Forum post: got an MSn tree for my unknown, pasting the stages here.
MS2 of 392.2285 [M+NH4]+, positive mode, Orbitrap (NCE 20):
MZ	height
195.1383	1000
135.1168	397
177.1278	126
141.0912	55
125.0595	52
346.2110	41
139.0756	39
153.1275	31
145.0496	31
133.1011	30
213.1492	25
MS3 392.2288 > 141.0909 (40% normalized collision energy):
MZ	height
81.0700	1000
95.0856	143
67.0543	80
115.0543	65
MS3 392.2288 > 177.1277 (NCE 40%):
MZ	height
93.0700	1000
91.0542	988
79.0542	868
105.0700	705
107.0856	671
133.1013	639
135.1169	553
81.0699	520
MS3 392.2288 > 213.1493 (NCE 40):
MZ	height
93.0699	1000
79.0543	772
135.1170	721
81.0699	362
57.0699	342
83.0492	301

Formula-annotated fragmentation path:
C18H34NO8+ -(C10H21NO6)-> C8H13O2+
C18H34NO8+ -(C6H17NO7)-> C12H17O+
C18H34NO8+ -(C6H13NO5)-> C12H21O3+
Formula	C18H30O8
Np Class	Fatty acids > Octadecanoids > Jasmonic acids
Smiles	CCC=CCC1C(CC(=O)O)CCC1OC1OC(CO)C(O)C(O)C1O
Reported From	Perilla frutescens
